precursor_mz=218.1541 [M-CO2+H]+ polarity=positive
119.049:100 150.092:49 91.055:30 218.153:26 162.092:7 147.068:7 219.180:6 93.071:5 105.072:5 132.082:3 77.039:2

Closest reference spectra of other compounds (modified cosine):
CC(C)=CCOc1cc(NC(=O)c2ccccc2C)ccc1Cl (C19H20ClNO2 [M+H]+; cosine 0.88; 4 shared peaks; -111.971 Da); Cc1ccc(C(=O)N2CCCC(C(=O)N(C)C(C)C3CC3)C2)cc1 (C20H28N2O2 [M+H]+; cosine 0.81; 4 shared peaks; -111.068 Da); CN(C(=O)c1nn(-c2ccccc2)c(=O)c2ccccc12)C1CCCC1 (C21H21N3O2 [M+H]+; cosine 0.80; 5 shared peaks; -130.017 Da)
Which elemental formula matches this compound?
C15H19NO3
Which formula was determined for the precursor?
C14H20NO+
Formula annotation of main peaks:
162.092 C10H12NO+, 150.092 C9H12NO+, 147.068 C9H9NO+, 132.082 C9H10N+, 119.049 C8H7O+, 105.072 C8H9+, 93.071 C7H9+, 91.055 C7H7+
Hydrogen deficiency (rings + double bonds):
7
Functional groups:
amide, benzene ring
Structure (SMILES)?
CCC1(CNC(=O)c2cccc3c2OCCO3)CC1
Instrument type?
Bruker timsTOF Pro 2
Which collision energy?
stepped 20/40/60 eV
Collision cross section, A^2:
149.4
